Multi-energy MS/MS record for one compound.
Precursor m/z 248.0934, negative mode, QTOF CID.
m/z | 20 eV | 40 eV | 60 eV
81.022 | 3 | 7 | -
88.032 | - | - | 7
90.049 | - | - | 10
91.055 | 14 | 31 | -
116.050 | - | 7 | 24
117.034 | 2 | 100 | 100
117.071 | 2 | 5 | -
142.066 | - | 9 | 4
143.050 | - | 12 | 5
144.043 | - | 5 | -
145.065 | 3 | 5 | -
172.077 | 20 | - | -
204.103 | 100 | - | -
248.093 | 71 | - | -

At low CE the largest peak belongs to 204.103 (C12H14NO2-); by high CE, 117.034 (C8H5O-) is largest.
Ionized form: [M-H]-. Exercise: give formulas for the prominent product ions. 204.103 C12H14NO2-; 172.077 C11H10NO-; 143.050 C10H7O-; 117.034 C8H5O-; 116.050 C8H6N-; 91.055 C7H7-. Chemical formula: C13H15NO4. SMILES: COC1CN(C(=O)Cc2cccc(C(=O)O)c2)C1. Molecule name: 3-[2-(3-methoxyazetidin-1-yl)-2-oxoethyl]benzoic acid.
